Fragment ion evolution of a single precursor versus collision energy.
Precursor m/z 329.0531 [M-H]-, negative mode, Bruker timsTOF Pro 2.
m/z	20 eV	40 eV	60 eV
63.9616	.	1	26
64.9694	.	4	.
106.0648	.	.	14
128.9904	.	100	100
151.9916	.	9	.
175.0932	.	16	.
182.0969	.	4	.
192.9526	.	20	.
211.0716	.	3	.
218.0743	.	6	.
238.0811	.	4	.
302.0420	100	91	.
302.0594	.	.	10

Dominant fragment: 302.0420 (C13H14ClFNO2S-) at low energy, 128.9904 (C6H3ClF-) at high energy.
For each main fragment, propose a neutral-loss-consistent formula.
302.0420 C13H14ClFNO2S-; 192.9526 C6H3ClFO2S-; 128.9904 C6H3ClF-; 106.0648 C7H8N-; 63.9616 O2S-
Formula:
C14H16ClFN2O2S
Annotated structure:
c1cc(Cl)c(F)c(S(=O)(=O)NC(C#N)C2CCCCC2)c1
